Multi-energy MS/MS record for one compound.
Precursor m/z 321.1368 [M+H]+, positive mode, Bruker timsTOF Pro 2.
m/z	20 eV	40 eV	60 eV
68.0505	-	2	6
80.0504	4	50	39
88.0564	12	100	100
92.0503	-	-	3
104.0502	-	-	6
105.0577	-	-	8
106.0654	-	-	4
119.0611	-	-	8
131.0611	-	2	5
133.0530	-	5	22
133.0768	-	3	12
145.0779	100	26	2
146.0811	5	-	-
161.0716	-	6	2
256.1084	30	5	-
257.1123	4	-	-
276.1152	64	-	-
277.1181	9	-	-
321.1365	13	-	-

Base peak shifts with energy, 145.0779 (C6H10FN2O+) first, then 88.0564 (C4H7FN+) at the top of the ramp.
Formula	C15H17FN4O3
Smiles	NC(=O)C1CC(F)CN1CC(=O)N1CC(=O)Nc2ccccc21
